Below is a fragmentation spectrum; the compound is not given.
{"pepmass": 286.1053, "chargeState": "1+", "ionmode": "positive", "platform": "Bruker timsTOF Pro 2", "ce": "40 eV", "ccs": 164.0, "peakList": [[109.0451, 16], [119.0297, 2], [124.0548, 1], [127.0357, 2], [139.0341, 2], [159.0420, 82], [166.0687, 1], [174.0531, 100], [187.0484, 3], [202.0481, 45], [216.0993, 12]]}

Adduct [M+H-H2O]+ -> M = 286.1053 + 17.0033 = 303.1086 Da
42 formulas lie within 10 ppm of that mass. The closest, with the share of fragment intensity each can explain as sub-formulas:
C14H16F3NO3 +1.2 ppm, 99%
C9H14FN7O4 -1.8 ppm, 93%
C12H13N7O3 +2.0 ppm, 92%
C8H17F3N5O2P +4.6 ppm, 97%
C14H16F3NO3 is favoured by the fragmentation data (+1.2 ppm; RDBE 6).
Explaining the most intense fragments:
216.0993 C11H13F3N+, loss of C3H2O2
202.0481 C9H7F3NO+, loss of C5H8O
174.0531 C8H7F3N+, loss of C6H8O2
159.0420 C8H6F3+, loss of C6H9NO2
Fragment-to-structure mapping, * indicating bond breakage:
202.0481 *C(=O)Nc1cc(C(F)(F)F)ccc1C
174.0531 *Nc1cc(C(F)(F)F)ccc1C
159.0420 *c1cc(C(F)(F)F)ccc1C
Conclusion: 2,2-dimethyl-3-{[2-methyl-5-(trifluoromethyl)phenyl]carbamoyl}propanoic acid, C14H16F3NO3, O=C(CC(C)(C)C(=O)O)Nc1cc(C(F)(F)F)ccc1C.
